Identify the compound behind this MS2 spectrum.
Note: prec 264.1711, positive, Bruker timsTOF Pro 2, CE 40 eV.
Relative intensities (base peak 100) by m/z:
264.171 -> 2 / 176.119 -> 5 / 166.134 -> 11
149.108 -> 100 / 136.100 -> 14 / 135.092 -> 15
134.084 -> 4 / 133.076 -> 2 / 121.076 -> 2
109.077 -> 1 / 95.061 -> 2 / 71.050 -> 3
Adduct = [M+H]+
Neutral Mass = 263.1634
Precursor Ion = C14H22N3O2+
Fragments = 176.119 C10H14N3+; 166.134 C9H16N3+; 149.108 C9H13N2+; 136.100 C8H12N2+; 135.092 C8H11N2+
Neutral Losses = C4H8O2 (C4H8O2) to 176.119
Formula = C14H21N3O2
Rdbe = 6
Groups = amide, imidazole
Name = (2R)-N-({2-methyl-5H,6H,7H,8H-imidazo[1,2-a]pyridin-8-yl}methyl)oxolane-2-carboxamide
Smiles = Cc1cn2c(n1)C(CNC(=O)C1CCCO1)CCC2
